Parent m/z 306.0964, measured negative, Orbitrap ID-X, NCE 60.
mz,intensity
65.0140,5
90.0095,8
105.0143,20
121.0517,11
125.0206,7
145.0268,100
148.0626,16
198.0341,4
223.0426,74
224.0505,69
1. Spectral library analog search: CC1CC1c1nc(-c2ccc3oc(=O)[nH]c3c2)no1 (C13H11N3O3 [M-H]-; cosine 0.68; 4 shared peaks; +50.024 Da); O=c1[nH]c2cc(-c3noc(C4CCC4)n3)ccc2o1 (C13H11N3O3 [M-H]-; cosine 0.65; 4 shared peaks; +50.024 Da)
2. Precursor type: [M-H]-
3. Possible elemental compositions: C19H17NOS (+1.9 ppm), C7H20F2N5O2PS (-2.2 ppm), C14H12F3N5 (-2.6 ppm), C8H20ClF2N5OS (-2.7 ppm), C11H21N3O3S2 (+4.0 ppm); 19 CHNOPSFCl formulas within 5 ppm
4. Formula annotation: C14H12F3N5
5. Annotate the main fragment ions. 148.0626 C6H6N5-, 145.0268 C7H4F3-, 105.0143 C7H2F-
6. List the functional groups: benzene ring, pyrazole, pyrimidine, aryl fluoride
7. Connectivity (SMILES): Cn1ncc2c(NCCc3ccc(F)c(F)c3F)ncnc21
